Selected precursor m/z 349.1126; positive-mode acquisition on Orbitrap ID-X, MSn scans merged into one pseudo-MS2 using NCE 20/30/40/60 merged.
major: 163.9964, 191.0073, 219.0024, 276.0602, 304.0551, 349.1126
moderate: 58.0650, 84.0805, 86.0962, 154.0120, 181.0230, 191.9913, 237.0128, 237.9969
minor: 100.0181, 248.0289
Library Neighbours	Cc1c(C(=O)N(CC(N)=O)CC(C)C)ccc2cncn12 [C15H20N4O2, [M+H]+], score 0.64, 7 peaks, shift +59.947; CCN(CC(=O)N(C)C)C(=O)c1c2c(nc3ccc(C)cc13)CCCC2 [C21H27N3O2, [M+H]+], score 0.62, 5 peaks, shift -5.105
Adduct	[M+H]+
Formula	C16H17FN4O2S
Diagnostic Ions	58.0650 = dimethyliminium
Groups	amide; tertiary amine; benzene ring; thiazole; aryl fluoride
Smiles	CN(C)CCCN(C(=O)c1ccno1)c1nc2ccc(F)cc2s1
